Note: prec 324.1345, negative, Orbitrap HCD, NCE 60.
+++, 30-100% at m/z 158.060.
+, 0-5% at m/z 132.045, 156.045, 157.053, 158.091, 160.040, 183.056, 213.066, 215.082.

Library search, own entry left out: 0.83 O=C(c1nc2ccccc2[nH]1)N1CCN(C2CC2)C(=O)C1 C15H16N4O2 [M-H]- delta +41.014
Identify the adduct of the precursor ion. [M-H]-
Anyone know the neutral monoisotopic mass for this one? 325.1426
Formula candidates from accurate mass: C12H20N7O2P (+0.5 ppm), C13H28ClN3S2 (+1.4 ppm), C10H20F5N3O3 (-2.2 ppm), C18H19N3O3 (-2.7 ppm), C12H24ClN3O5 (+4.1 ppm); 20 CHNOPSFCl formulas within 5 ppm
Neutral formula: C18H19N3O3
Substructures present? amide; benzene ring; pyridine
Candidate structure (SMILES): CCc1nocc1CN(C)C(=O)c1ccc2c(C)cc(=O)[nH]c2c1
